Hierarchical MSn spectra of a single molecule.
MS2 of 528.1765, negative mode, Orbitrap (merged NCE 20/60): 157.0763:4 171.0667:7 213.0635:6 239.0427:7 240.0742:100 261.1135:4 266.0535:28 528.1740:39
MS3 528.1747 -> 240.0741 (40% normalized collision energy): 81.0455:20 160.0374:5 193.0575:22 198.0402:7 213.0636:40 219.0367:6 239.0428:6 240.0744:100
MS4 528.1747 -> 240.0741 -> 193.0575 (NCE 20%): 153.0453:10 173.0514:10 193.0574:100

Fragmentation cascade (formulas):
C28H21F3N7O- -(C17H12N4O)-> C11H9F3N3- -(CH2FN)-> C10H7F2N2-
Ionization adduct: [M-H]-. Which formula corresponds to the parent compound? C28H22F3N7O. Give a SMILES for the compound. Cc1cn(-c2cc(NC(=O)c3ccc(C)c(Nc4nccc(-c5cccnc5)n4)c3)cc(C(F)(F)F)c2)cn1. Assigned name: Nilotinib.
